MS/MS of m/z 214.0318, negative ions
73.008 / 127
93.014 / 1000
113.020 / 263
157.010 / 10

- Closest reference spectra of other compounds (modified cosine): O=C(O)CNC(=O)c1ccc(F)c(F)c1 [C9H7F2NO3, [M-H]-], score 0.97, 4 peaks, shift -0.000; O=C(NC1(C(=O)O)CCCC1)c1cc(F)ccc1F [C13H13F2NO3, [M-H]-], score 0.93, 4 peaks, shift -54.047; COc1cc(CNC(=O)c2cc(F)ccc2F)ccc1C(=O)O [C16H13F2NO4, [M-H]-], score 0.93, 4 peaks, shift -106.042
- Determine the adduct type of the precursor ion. [M-H]-
- Neutral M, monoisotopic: 215.0394
- Elemental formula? C9H7F2NO3
- Precursor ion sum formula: C9H6F2NO3-
- Identify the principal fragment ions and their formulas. 113.020 C6H3F2-, 93.014 C6H2F-, 73.008 C6H-
- What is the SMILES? O=C(O)CNC(=O)c1cc(F)cc(F)c1
- MS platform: Orbitrap ID-X
- Collision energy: NCE 60
